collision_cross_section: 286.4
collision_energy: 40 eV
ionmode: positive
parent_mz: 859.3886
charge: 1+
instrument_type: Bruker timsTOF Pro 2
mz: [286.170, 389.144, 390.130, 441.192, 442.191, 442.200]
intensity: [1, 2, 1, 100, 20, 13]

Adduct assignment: [2M+Na]+
Provide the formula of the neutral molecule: C24H26N4O3
Which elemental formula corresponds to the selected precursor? C48H52N8NaO6+
